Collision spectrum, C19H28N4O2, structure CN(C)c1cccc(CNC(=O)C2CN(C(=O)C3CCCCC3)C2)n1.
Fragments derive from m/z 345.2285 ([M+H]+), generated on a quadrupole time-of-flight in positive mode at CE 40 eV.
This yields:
s over 30%: 135.092, 206.129
m 5 to 30%: 83.086, 94.066, 106.066, 152.119, 164.119, 235.156
w up to 5%: 345.229
